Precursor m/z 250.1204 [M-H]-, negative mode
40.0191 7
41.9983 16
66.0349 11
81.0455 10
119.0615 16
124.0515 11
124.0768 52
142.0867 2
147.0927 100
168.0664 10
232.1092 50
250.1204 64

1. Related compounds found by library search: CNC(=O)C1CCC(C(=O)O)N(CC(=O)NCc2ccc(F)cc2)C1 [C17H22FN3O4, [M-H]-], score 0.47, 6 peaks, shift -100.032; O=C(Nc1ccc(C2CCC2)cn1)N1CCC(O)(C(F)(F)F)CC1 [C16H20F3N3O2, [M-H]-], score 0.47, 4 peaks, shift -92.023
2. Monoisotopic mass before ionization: 251.1270
3. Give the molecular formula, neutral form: C12H17N3O3
4. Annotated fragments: 232.1092 C12H14N3O2-; 124.0768 C7H10NO-; 41.9983 CNO-
5. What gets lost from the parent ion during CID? H2O (water) to 232.1092
6. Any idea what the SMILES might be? Cc1cc(C(=O)NC2CCC(C(=O)O)CC2)n[nH]1
7. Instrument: Orbitrap ID-X, MSn scans merged into one pseudo-MS2
8. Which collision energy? NCE 20/30/40/45/60 merged
